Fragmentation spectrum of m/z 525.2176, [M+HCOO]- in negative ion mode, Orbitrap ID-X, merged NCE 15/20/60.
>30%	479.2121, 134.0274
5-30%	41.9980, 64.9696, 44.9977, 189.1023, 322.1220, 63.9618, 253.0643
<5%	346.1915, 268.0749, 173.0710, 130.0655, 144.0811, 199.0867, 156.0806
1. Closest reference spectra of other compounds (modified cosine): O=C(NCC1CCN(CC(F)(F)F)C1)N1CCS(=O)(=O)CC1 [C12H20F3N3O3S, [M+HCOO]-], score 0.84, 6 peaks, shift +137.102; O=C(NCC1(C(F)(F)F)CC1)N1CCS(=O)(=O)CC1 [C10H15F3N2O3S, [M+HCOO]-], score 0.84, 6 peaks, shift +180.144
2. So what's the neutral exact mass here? 480.2195
3. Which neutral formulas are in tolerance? C26H32N4O3S (-0.2 ppm), C27H25FN8 (+1.6 ppm), C24H37N2O4PS (-3.7 ppm); 114 CHNOPSFCl formulas within 5 ppm
4. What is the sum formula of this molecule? C26H32N4O3S
5. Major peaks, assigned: 479.2121 C26H31N4O3S-; 322.1220 C15H20N3O3S-; 64.9696 HO2S-; 63.9618 O2S-; 41.9980 CNO-
6. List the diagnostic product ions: 41.9980 = cyanate
7. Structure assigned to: N-[2-(5-METHYL-1H-INDOL-3-YL)ETHYL]-4-(PYRROLIDIN-1-YL)-3-(PYRROLIDINE-1-SULFONYL)BENZAMIDE
8. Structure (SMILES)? Cc1ccc2[nH]cc(CCNC(=O)c3ccc(N4CCCC4)c(S(=O)(=O)N4CCCC4)c3)c2c1
